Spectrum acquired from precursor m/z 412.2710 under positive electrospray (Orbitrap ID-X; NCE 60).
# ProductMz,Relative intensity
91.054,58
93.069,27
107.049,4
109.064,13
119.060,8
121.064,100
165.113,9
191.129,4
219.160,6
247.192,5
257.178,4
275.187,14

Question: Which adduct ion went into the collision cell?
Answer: [M+H]+
Question: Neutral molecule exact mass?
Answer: 411.2634
Question: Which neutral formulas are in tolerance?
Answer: C23H33N5O2 (+0.7 ppm), C21H38N3O3P (-3.3 ppm), C20H39F2NO3S (+4.5 ppm); 19 CHNOPSFCl formulas within 5 ppm
Question: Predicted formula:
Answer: C23H33N5O2
Question: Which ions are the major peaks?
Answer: 121.064 C8H9O+, 93.069 C7H9+, 91.054 C7H7+
Question: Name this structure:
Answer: N-[(2-METHOXYPHENYL)METHYL]-3-{1-[6-(PROPYLAMINO)PYRIMIDIN-4-YL]PIPERIDIN-4-YL}PROPANAMIDE
Question: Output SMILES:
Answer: CCCNc1cc(N2CCC(CCC(=O)NCc3ccccc3OC)CC2)ncn1
